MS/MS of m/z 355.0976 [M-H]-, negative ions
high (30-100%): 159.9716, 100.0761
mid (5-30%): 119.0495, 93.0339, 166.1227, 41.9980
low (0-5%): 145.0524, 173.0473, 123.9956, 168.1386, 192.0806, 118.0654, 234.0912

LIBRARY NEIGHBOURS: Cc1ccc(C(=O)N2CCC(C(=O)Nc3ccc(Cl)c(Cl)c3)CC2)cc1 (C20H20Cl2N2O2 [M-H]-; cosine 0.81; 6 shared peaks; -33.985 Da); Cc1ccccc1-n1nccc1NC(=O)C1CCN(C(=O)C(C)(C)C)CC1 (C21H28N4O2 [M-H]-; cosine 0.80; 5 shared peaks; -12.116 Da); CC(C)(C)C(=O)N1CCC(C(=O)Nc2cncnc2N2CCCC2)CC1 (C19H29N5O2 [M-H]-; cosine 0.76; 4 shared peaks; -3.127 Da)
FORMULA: C17H22Cl2N2O2
FRAGMENTS: 159.9716 C6H4Cl2N-, 100.0761 C5H10NO-, 93.0339 C6H5O-
SMILES: CC(C)(C)C(=O)N1CCC(C(=O)Nc2ccc(Cl)c(Cl)c2)CC1
NAME: N-(3,4-dichlorophenyl)-1-(2,2-dimethylpropanoyl)piperidine-4-carboxamide
INSTRUMENT: Orbitrap ID-X
COLLISION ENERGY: NCE 60
